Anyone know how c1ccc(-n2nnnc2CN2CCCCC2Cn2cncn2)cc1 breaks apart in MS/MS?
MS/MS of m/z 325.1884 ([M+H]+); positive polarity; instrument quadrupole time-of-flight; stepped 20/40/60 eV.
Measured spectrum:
mz;INTENSITY [%]
77.039;2
79.054;3
81.070;3
82.065;21
110.097;64
131.061;5
179.130;100
256.157;2
CCS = 177.1
